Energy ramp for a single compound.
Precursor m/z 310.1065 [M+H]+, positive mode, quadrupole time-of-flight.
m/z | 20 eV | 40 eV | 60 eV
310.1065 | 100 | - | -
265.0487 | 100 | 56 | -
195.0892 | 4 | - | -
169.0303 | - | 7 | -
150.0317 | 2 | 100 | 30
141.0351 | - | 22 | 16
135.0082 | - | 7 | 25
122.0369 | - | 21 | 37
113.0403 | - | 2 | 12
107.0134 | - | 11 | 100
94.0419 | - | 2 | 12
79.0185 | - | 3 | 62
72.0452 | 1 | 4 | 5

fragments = 265.0487 C11H9F4O3+
formula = C13H15F4NO3
smiles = COc1ccc(OCC(F)(F)C(F)F)c(C(=O)N(C)C)c1
